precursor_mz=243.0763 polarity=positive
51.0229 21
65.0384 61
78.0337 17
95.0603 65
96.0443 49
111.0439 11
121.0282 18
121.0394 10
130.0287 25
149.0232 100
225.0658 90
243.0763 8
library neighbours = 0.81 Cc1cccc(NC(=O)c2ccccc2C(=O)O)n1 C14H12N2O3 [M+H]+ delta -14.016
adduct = [M+H]+
formula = C13H10N2O3
fragments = 225.0658 C13H9N2O2+, 149.0232 C8H5O3+, 130.0287 C8H4NO+, 121.0282 C7H5O2+, 95.0603 C5H7N2+
neutral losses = H2O (water) to 225.0658
smiles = O=C(O)c1ccccc1C(=O)Nc1ccccn1
instrument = Orbitrap ID-X, MSn scans merged into one pseudo-MS2
collision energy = merged NCE 20/30/40/60
